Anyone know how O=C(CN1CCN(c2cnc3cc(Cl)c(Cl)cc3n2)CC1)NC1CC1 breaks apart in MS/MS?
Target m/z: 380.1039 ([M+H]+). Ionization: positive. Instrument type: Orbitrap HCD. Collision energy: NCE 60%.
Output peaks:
240.0087 100 C10H8Cl2N3+
266.0244 76 C12H10Cl2N3+
82.0647 41 C5H8N+
212.9978 31
214.9771 23
56.0492 23 C3H6N+
196.9664 12 C8H3Cl2N2+
80.0491 10 C5H6N+
237.9931 7 C10H6Cl2N3+
70.0648 6 C4H8N+
98.0834 5 C5H10N2+
264.0088 4 C12H8Cl2N3+
67.0413 4 C4H5N+
178.0289 4
198.9820 4 C8H5Cl2N2+
252.0086 3 C11H8Cl2N3+
